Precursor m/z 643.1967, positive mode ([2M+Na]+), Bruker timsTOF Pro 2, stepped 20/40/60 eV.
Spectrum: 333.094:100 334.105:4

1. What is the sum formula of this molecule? C14H13F3N4O
2. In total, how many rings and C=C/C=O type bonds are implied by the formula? 9
